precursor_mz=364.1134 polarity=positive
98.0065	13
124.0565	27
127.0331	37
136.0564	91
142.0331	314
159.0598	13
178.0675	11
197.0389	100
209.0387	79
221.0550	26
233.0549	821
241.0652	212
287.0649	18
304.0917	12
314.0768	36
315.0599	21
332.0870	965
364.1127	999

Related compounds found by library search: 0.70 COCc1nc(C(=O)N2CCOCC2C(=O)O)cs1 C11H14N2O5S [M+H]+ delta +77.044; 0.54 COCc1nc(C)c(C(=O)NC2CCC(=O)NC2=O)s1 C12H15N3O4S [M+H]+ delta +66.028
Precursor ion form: [M+H]+
So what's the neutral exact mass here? 363.1053
Molecular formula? C17H18FN3O3S
Fragment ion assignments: 332.0870 C16H15FN3O2S+; 314.0768 C16H13FN3OS+; 136.0564 C8H7FN+
Double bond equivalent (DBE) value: 10
Which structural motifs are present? amide, lactam, methoxy, benzene ring, thiazole, aryl fluoride
Structure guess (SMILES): COCc1nc(CNC(=O)C2CC(=O)N(c3ccccc3F)C2)cs1
MS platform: Bruker timsTOF Pro 2
Collision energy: 20 eV
CCS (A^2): 178.1
